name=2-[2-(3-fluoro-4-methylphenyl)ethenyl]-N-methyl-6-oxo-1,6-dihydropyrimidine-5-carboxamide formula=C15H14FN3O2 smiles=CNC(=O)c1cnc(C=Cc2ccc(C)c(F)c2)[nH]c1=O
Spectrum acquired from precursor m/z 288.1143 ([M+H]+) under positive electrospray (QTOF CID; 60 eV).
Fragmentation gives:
{"msms": [[82.030, 26], [109.046, 22], [115.055, 100], [116.053, 21], [133.045, 25], [135.061, 37], [161.064, 20], [162.072, 33]]}
CCS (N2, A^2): 171.6
